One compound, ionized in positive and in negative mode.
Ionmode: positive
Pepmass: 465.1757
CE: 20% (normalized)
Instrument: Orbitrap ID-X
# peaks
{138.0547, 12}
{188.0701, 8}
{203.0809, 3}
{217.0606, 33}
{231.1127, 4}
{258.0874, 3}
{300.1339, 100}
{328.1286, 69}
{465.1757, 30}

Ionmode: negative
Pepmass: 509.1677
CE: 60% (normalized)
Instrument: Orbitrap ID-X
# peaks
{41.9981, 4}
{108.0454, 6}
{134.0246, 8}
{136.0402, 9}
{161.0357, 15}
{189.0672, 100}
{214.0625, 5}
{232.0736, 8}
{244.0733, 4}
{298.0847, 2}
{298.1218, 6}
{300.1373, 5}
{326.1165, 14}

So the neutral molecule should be 464.1684 from 465.1757 as [M+H]+; 464.1695 from 509.1677 as [M+HCOO]-.
FORMULA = C24H24N4O6
FRAGMENTS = from the [M+H]+ precursor, 328.1286 C17H18N3O4+; 300.1339 C16H18N3O3+; 217.0606 C11H9N2O3+; 188.0701 C11H10NO2+; 138.0547 C7H8NO2+
SMILES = c1cc2c(=O)n(CC)c(=O)[nH]c2cc1C(=O)N1CCC(C(=O)Nc2ccc3c(c2)OCO3)CC1
